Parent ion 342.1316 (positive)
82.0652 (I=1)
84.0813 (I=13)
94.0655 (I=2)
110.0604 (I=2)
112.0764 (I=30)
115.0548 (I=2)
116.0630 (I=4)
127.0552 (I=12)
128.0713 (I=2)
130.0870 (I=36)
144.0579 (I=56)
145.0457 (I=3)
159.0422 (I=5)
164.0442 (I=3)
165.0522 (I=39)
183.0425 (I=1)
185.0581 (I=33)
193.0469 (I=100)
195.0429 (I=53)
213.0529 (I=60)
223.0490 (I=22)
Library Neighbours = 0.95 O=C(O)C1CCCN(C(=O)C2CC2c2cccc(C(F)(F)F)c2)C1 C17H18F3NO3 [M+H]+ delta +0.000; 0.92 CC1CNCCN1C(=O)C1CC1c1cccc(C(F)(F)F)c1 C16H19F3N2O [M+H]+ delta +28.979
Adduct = [M+H]+
Formula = C17H18F3NO3
Diagnostic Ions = 84.0813 = tetrahydropyridinium (piperidine type)
Groups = carboxylic acid, amide, benzene ring, piperidine, trifluoromethyl
Smiles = O=C(O)C1CCN(C(=O)C2CC2c2cccc(C(F)(F)F)c2)CC1
Instrument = Bruker timsTOF Pro 2
Collision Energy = 40 eV
Ccs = 178.8
